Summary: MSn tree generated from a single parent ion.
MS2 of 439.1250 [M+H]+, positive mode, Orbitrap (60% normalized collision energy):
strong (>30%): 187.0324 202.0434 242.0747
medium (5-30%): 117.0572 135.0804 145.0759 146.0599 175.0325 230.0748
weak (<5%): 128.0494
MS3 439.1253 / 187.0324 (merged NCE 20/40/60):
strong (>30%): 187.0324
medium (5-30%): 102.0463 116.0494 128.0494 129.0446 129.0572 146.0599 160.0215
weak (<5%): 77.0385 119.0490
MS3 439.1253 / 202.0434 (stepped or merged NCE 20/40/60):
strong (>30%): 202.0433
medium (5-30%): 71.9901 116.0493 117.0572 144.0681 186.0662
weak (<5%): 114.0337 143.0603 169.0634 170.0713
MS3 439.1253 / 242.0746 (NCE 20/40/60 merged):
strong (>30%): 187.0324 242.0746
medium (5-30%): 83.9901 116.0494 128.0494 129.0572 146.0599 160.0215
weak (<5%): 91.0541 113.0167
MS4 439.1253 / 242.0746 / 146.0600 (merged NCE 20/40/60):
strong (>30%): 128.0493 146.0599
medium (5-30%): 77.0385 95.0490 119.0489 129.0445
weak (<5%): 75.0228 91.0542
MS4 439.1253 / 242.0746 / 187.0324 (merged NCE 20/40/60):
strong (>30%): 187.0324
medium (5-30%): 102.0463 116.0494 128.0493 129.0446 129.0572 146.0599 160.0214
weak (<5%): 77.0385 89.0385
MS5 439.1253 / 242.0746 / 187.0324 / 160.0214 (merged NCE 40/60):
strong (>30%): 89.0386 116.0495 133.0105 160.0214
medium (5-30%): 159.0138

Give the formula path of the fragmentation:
C22H23N4O2S2+, minus C12H15NO2S gives C10H8N3S+
C22H23N4O2S2+, minus C9H11NO2S gives C13H12N3S+, minus C3H5N gives C10H7N2S+, minus CHN gives C9H6NS+
Q: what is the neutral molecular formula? C22H22N4O2S2
Connectivity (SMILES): CCc1nn2c(CNS(=O)(=O)c3ccc4c(c3)CCC4)c(-c3ccccc3)nc2s1
Identity: N-({2-ETHYL-6-PHENYLIMIDAZO[2,1-B][1,3,4]THIADIAZOL-5-YL}METHYL)-2,3-DIHYDRO-1H-INDENE-5-SULFONAMIDE
